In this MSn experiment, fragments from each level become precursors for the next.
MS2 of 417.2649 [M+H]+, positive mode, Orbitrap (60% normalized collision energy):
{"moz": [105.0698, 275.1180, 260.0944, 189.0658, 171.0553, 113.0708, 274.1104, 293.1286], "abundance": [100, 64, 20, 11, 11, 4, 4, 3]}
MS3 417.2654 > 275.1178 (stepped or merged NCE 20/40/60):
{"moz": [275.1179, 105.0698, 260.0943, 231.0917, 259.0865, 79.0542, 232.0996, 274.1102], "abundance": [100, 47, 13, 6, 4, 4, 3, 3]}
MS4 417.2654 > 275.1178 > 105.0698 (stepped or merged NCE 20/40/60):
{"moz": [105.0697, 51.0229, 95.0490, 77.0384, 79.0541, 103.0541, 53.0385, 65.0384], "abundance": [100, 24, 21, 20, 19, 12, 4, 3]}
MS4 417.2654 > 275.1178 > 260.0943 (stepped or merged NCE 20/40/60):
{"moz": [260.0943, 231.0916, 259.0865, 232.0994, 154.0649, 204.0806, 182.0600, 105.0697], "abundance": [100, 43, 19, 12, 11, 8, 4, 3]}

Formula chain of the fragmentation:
C26H33N4O+ -(C8H18N2)-> C18H15N2O+ -(C10H6N2O)-> C8H9+
C26H33N4O+ -(C8H18N2)-> C18H15N2O+ -(CH3)-> C17H12N2O+
Candidate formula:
C26H32N4O
Structural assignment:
Cc1ccccc1Cn1cc(-c2ccncc2)cc1C(=O)N1CCN(CC(C)C)CC1
Proposed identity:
1-{1-[(2-METHYLPHENYL)METHYL]-4-(PYRIDIN-4-YL)-1H-PYRROLE-2-CARBONYL}-4-(2-METHYLPROPYL)PIPERAZINE
